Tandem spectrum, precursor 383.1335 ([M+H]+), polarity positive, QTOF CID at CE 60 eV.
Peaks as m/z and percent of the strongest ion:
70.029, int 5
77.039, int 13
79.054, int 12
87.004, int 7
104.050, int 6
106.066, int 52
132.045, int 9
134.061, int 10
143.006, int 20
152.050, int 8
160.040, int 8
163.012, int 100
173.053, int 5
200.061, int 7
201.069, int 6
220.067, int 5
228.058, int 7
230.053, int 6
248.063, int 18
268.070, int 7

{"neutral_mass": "382.1253", "precursor_ion": "C17H18F3N4O3+", "fragments": "248.063 C12H8F2N3O+; 163.012 C5H2F3N2O+; 160.040 C9H6NO2+; 143.006 C5HF2N2O+; 134.061 C8H8NO+; 132.045 C8H6NO+; 106.066 C7H8N+; 77.039 C6H5+", "diagnostic_ions": "77.039 = phenyl", "formula": "C17H17F3N4O3", "rdbe": "10", "groups": "amide, benzene ring, morpholine, pyrazole, trifluoromethyl", "smiles": "c1c(NC(=O)c2[nH]ncc2C(F)(F)F)ccc(C)c1C(=O)N1CCOCC1"}
